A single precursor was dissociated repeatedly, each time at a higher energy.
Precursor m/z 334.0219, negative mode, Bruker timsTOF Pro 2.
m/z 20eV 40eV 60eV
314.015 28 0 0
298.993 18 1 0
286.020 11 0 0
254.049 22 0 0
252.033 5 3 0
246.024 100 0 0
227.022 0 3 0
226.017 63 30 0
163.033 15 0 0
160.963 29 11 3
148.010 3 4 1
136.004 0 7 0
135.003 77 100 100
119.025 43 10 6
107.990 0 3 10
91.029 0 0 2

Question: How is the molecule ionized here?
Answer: [M-H]-
Question: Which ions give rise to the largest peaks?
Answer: 314.015 C15H9ClN3OS-, 298.993 C14H6ClN3OS-, 286.020 C14H9ClN3S-, 135.003 C6H3N2S-
Question: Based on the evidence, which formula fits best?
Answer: C15H11ClFN3OS
Question: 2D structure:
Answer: CC(Sc1cc(C#N)ccn1)C(=O)Nc1cc(Cl)ccc1F
